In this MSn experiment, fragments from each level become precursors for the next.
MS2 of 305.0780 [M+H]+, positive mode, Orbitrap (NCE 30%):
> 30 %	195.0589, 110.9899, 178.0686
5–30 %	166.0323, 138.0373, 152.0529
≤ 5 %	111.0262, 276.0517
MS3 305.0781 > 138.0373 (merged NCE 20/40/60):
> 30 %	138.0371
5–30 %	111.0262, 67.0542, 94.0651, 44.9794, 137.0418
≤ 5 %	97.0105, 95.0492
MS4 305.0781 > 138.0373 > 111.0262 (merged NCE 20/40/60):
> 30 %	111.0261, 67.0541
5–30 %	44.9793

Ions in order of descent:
C15H17N2OS2+ -(C8H9NOS)-> C7H8NS+ -(CHN)-> C6H7S+
{"formula": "C15H16N2OS2", "smiles": "C1C(N2CCc3sccc3C2)CN1C(=O)c1ccsc1"}
